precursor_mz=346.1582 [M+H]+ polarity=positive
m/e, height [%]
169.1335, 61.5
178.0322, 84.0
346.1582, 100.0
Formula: C18H23N3O2S
Groups: lactam; tertiary amine; piperidine; thiophene
Smiles: Cc1oc(-c2ccsc2)nc1CN1CCC(N2CCCC2=O)CC1
Instrument: Orbitrap ID-X
Collision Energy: NCE 20
